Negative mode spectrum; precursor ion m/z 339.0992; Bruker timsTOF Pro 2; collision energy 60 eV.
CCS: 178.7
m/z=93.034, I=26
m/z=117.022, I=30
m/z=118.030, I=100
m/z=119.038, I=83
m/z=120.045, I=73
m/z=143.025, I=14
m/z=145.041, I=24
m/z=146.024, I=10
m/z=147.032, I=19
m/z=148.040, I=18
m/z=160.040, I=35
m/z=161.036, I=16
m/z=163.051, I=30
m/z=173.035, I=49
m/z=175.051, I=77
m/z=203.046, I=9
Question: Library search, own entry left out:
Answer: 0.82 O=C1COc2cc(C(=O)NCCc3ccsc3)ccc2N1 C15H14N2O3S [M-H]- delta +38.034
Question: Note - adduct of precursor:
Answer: [M-H]-
Question: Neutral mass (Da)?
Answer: 340.1059
Question: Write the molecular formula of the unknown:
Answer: C18H16N2O5
Question: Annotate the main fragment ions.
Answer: 175.051 C9H7N2O2-; 173.035 C9H5N2O2-; 120.045 C7H6NO-; 119.038 C7H5NO-; 118.030 C7H4NO-
Question: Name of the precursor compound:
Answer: 3-{2-[(3-oxo-3,4-dihydro-2H-1,4-benzoxazin-6-yl)formamido]ethyl}benzoic acid
Question: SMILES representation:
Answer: O=C1COc2ccc(C(=O)NCCc3cccc(C(=O)O)c3)cc2N1
